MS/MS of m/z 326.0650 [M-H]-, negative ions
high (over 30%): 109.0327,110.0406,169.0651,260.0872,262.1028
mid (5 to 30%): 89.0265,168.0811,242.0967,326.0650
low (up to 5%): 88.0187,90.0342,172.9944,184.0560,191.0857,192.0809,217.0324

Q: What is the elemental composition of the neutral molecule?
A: C18H14FNO2S
Q: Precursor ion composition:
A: C18H13FNO2S-
Q: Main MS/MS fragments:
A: 110.0406 C6H5FN-; 89.0265 C6H3N-
Q: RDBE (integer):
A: 12
Q: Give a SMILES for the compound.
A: O=S(=O)(Nc1cccc(F)c1)c1ccc(-c2ccccc2)cc1
Q: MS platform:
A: Orbitrap ID-X
Q: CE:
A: NCE 60%
